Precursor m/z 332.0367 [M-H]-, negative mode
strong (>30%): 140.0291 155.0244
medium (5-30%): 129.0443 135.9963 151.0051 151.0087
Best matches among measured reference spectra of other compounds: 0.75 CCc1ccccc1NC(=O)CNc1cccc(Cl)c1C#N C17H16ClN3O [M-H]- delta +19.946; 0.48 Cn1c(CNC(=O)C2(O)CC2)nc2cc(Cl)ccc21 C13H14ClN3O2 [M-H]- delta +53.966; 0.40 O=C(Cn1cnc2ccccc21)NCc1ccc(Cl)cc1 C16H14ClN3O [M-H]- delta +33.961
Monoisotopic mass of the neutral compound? 333.0436
From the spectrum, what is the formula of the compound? C16H13Cl2N3O
Determine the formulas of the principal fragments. 155.0244 C9H3N2O-; 140.0291 C7H7ClN-; 135.9963 C7H3ClN-
Suggested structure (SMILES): Cc1c(Cl)cccc1NC(=O)CNc1cccc(Cl)c1C#N
Instrument: Bruker timsTOF Pro 2
Collision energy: 60 eV
Collision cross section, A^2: 175.8
